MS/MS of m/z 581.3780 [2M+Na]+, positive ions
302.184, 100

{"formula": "C15H25N3O2", "precursor_ion": "C30H50N6NaO4+", "fragments": "302.184 C15H25N3NaO2+", "instrument": "Bruker timsTOF Pro 2", "collision_energy": "20/40/60 eV combined", "ccs": "243.4"}
